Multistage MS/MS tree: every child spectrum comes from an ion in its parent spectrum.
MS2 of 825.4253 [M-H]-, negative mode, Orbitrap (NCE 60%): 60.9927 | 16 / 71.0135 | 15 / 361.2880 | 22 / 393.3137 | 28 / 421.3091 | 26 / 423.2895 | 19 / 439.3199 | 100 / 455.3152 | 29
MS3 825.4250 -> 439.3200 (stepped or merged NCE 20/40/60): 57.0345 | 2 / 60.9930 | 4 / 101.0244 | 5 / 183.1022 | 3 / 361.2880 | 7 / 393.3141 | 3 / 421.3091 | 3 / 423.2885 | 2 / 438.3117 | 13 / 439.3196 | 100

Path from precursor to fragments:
C42H65O16- -(C13H22O13)-> C29H43O3-
Determine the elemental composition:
C42H66O16
Structure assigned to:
6-O-Hexopyranosyl-1-O-(3,19,23-trihydroxy-23,28-dioxoolean-12-en-28-yl)hexopyranose
Molecular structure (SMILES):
CC1(C)CCC2(C(=O)OC3OC(COC4OC(CO)C(O)C(O)C4O)C(O)C(O)C3O)CCC3(C)C(=CCC4C5(C)CCC(O)C(C)(C(=O)O)C5CCC43C)C2C1O
